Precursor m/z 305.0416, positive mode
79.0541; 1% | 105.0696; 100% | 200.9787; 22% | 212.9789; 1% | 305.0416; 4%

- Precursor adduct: [M+H]+
- State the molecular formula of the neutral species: C14H12N2O2S2
- Assign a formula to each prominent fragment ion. 200.9787 C6H5N2O2S2+; 105.0696 C8H9+
- In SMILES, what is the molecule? Cc1ccc(CSc2nc3[nH]c(O)cc(=O)c3s2)cc1
- Instrument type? Orbitrap ID-X
- Collision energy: NCE 30%
